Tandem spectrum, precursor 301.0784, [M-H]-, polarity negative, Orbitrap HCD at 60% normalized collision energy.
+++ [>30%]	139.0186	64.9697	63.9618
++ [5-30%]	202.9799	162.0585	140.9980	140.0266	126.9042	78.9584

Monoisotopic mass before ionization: 302.0856. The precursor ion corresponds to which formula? C13H18ClN2O2S-. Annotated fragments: 140.0266 C7H7ClN-, 64.9697 HO2S-, 63.9618 O2S-. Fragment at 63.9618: O2S-. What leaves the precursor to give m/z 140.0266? C6H11NO2S. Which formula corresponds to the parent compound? C13H19ClN2O2S. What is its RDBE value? 5. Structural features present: aniline nitrogen, sulfonamide, benzene ring, aryl chloride. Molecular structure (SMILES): Cc1ccc(Cl)cc1NS(=O)(=O)N1CCCCCC1. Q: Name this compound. N-(5-chloro-2-methylphenyl)-1-azepanesulfonamide.
